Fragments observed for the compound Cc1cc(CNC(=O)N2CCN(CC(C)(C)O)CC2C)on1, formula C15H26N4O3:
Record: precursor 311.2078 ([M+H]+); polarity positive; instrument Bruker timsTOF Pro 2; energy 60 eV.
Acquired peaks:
- (70.0665, 19) (C4H8N+)
- (84.0819, 22) (C5H10N+)
- (97.0767, 100) (C5H9N2+)
- (98.0841, 19) (C5H10N2+)
- (98.0969, 25) (C6H12N+)
- (112.1127, 26) (C7H14N+)
- (140.1315, 37) (C8H16N2+)
- (155.1546, 16) (C9H19N2+)
Ion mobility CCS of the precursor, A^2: 168.8
